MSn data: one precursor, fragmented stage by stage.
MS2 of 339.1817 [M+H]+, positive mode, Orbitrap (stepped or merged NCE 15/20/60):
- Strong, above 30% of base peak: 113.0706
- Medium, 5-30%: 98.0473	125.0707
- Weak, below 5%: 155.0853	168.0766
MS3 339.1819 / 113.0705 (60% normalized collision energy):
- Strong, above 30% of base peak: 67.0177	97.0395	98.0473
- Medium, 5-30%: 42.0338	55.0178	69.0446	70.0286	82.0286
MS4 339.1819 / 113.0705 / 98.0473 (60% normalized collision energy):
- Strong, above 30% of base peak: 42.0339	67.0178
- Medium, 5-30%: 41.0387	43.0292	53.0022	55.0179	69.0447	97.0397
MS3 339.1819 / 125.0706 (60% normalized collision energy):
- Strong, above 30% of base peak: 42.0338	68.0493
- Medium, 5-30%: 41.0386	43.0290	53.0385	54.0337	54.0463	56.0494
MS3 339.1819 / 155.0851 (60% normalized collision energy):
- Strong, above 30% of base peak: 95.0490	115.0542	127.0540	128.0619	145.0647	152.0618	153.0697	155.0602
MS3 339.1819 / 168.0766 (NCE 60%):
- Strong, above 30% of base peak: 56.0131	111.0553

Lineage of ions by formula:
C19H23N4O2+, minus C14H14N2O gives C5H9N2O+, minus CH3 gives C4H6N2O+
C19H23N4O2+, minus C13H14N2O gives C6H9N2O+
C19H23N4O2+, minus C7H12N4O2 gives C12H11+
C19H23N4O2+, minus C12H13N gives C7H10N3O2+
1. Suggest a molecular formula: C19H22N4O2
2. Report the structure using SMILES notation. COc1nn(C)cc1CNC(=O)NC(C)c1cccc2ccccc12
